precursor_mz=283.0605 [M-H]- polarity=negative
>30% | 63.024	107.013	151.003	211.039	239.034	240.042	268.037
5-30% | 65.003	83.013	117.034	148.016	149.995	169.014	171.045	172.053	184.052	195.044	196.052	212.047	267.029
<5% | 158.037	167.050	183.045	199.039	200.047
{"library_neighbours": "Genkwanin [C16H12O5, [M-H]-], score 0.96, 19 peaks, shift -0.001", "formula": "C16H12O5", "fragments": "268.037 C15H8O5-; 267.029 C15H7O5-; 240.042 C14H8O4-; 239.034 C14H7O4-; 151.003 C7H3O4-; 148.016 C8H4O3-; 117.034 C8H5O-; 63.024 C5H3-", "diagnostic_ions": "151.003 = flavonoid A-ring RDA ion (1,3A-)", "rdbe": "11", "np_class": "Shikimates and Phenylpropanoids; Flavonoids; Flavones", "name": "acacetin", "smiles": "COc1ccc(-c2cc(=O)c3c(O)cc(O)cc3o2)cc1", "instrument": "Orbitrap ID-X", "collision_energy": "NCE 60"}
